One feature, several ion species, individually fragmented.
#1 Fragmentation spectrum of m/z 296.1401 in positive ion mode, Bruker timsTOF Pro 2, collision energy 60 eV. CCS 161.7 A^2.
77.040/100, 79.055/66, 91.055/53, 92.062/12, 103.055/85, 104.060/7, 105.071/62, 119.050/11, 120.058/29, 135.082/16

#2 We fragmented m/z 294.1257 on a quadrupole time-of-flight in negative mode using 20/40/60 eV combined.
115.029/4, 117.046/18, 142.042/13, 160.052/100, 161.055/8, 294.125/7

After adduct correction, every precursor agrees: 295.1328 from 296.1401 as [M+H]+; 295.1330 from 294.1257 as [M-H]-.
{"formula": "C17H17N3O2", "fragments": "from the [M-H]- precursor, 160.052 C8H6N3O-; 142.042 C8H4N3-; 117.046 C7H5N2-; 115.029 C7H3N2-", "smiles": "c12ccccc1nc(NCCc1ccc(OC)cc1)[nH]c2=O"}
